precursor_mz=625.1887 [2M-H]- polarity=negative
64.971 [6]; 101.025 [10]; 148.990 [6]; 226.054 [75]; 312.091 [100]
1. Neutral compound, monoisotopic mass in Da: 313.0984
2. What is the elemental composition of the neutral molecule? C14H19NO5S
3. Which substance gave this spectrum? 4-[(7-methoxy-1,2,3,4-tetrahydroisoquinolin-2-yl)sulfonyl]butanoic acid
4. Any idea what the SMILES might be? C1c2cc(OC)ccc2CCN1S(=O)(=O)CCCC(=O)O
5. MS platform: Bruker timsTOF Pro 2
6. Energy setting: 20/40/60 eV combined
7. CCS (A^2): 229.6
